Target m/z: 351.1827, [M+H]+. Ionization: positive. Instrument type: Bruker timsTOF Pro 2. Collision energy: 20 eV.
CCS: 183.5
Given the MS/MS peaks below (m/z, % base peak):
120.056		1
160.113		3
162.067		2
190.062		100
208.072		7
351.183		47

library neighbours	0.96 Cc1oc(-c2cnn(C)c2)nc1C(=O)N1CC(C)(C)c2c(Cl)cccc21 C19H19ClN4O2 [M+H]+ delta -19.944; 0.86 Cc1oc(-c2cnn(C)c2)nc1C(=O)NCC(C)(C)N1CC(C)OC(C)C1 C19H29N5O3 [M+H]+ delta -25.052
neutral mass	350.1743
formula	C20H22N4O2
fragments	190.062 C9H8N3O2+
smiles	Cc1ccc2c(c1C)N(C(=O)c1nc(-c3cnn(C)c3)oc1C)CCC2
